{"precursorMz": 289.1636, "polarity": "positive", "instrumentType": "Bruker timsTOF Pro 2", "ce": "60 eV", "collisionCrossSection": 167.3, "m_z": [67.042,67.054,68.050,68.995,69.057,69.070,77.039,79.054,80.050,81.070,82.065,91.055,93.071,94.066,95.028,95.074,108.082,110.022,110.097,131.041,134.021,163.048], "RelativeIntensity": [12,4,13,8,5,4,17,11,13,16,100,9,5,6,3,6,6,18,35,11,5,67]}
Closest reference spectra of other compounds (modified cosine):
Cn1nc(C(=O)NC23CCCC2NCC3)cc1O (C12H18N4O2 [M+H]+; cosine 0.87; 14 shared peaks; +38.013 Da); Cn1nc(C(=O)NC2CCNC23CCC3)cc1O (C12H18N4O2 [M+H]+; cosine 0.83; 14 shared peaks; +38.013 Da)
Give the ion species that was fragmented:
[M+H]+
Which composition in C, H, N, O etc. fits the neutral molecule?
C13H19F3N4
Main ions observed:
163.048 C6H6F3N2+; 110.097 C7H12N+; 82.065 C5H8N+; 81.070 C6H9+; 77.039 C6H5+
Which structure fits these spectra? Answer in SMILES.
Cn1nc(C(F)(F)F)cc1CNC1CCNC12CCC2
